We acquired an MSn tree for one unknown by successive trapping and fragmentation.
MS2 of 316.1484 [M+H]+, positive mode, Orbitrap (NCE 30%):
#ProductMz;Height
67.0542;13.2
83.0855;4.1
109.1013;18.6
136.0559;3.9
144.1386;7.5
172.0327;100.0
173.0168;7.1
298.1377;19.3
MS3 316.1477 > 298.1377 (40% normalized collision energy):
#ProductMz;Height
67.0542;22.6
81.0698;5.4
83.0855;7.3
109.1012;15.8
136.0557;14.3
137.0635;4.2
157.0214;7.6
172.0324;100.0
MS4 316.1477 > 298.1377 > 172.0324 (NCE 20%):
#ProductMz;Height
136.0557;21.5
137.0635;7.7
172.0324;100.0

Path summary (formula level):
C16H24ClFNO2+ -(H2O)-> C16H22ClFNO+ -(C8H14O)-> C8H8ClFN+
- Suggest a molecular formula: C16H23ClFNO2
- SMILES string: OCC(NCC(O)c1ccc(F)cc1Cl)C1CCCCC1
